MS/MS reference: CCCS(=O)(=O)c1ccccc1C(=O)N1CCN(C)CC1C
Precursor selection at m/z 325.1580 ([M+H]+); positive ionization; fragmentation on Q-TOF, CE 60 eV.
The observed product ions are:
strong, 30-100%: 104.026 [C7H4O+] 168.996 [C7H5O3S+]
medium, 5-30%: 76.032 [C6H4+] 77.039 [C6H5+] 85.011 97.011 [C5H5S+] 113.006 [C5H5OS+] 120.021 121.029 141.001 [C6H5O2S+] 151.993 [C7H4O2S+]
weak, 0-5%: 125.006 [C6H5OS+]
